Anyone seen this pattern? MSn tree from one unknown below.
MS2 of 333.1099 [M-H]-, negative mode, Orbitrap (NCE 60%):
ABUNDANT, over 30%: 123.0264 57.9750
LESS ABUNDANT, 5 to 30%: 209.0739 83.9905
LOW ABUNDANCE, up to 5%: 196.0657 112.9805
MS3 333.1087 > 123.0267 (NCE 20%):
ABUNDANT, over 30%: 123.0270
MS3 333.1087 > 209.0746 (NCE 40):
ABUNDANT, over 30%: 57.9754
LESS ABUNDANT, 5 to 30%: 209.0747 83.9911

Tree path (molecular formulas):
C17H21N2OS2- -(C10H14N2OS)-> C7H7S-
C17H21N2OS2- -(C7H8S)-> C10H13N2OS-
Question: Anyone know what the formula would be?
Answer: C17H22N2OS2
Question: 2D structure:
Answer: O=C1C(CSCc2ccccc2)NC(=S)N1C1CCCCC1
